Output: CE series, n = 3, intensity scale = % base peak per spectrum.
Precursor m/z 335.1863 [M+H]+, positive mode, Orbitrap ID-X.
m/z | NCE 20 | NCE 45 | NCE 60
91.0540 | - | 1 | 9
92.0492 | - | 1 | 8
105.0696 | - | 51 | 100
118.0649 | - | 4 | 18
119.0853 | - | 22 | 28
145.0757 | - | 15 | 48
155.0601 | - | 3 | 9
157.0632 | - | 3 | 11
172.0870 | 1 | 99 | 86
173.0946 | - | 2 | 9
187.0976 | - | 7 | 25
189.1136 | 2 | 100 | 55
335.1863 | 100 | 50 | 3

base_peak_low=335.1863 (C20H23N4O+); base_peak_high=105.0696 (C8H9+)
1. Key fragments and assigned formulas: 189.1136 C10H13N4+, 187.0976 C10H11N4+, 172.0870 C10H10N3+, 157.0632 C9H7N3+, 145.0757 C9H9N2+, 119.0853 C9H11+, 118.0649 C8H8N+, 105.0696 C8H9+
2. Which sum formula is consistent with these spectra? C20H22N4O
3. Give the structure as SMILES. Cn1nccc1-c1cncc(CNC(=O)CCc2ccccc2C)c1
